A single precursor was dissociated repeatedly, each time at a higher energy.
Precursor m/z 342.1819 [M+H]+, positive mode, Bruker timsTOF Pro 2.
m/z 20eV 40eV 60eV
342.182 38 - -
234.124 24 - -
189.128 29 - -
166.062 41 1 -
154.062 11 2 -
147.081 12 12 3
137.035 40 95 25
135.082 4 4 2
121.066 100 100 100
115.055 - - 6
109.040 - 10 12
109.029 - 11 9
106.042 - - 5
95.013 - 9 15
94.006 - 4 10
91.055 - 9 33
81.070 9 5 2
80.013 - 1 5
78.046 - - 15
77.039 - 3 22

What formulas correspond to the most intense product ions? 234.124 C12H16N3O2+; 189.128 C13H17O+; 166.062 C7H8N3O2+; 154.062 C6H8N3O2+; 147.081 C10H11O+; 137.035 C6H5N2O2+; 121.066 C8H9O+; 109.040 C5H5N2O+. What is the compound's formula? C19H23N3O3. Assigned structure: COc1ccc(C2CCCCCN2C(=O)c2ccc(=O)n(C)n2)cc1.
